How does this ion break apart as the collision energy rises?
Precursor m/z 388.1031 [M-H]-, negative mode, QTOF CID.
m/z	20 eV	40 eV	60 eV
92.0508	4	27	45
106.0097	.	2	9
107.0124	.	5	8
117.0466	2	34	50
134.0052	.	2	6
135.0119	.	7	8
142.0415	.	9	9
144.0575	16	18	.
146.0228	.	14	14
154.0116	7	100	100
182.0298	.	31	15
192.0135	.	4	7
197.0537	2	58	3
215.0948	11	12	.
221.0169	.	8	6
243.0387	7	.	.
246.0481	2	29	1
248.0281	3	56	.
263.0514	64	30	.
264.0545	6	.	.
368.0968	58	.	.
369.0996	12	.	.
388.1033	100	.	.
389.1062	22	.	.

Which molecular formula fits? C18H14F3N5O2. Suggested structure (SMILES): CN(CC(=O)Nc1ccc(F)c(F)c1F)C(=O)c1cnn(-c2ccccc2)n1. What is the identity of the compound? 2-[N-methyl-1-(2-phenyl-2H-1,2,3-triazol-4-yl)formamido]-N-(2,3,4-trifluorophenyl)acetamide.
